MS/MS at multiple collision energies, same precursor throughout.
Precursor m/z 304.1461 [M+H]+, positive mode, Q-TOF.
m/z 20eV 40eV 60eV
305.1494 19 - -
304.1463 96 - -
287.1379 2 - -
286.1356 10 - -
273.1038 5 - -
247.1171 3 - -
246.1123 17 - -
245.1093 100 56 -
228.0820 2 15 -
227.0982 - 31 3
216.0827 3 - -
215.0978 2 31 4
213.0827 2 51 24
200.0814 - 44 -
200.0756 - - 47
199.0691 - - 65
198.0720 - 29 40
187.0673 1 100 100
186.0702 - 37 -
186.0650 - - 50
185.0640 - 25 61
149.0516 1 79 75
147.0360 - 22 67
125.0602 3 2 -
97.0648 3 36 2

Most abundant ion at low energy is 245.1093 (C14H14FN2O+); at high energy it is 187.0673 (C11H8FN2+).
Question: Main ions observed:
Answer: 245.1093 C14H14FN2O+; 228.0820 C14H11FNO+; 227.0982 C14H12FN2+; 215.0978 C13H12FN2+; 213.0827 C13H10FN2+; 200.0814 C11H10N3O+; 200.0756 C12H9FN2+; 199.0691 C12H8FN2+
Question: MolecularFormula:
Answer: C16H18FN3O2
Question: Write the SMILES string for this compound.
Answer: CNC(=O)C12CCOCC1CN(c1cccc(F)c1C#N)C2
Question: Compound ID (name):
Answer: (3aR,7aR)-2-(2-cyano-3-fluorophenyl)-N-methyl-octahydropyrano[3,4-c]pyrrole-7a-carboxamide
